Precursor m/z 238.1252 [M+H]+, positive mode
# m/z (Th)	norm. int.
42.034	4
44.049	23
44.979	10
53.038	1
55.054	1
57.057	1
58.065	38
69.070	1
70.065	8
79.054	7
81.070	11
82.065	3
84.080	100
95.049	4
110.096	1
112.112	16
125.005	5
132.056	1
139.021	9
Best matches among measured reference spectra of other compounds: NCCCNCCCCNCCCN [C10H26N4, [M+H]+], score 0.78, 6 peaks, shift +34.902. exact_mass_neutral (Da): 237.1187. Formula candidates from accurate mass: C10H17F2NO3 (+1.2 ppm), C6H16FN7S (+3.1 ppm), C13H19NOS (-3.4 ppm). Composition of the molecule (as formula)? C13H19NOS. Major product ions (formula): 84.080 C5H10N+, 58.065 C3H8N+, 44.049 C2H6N+. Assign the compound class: Organosulfur compounds > Thioethers > Aryl thioethers. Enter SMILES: CN1CCCC1CCSc1ccc(O)cc1. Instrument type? Orbitrap ID-X. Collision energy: NCE 60.
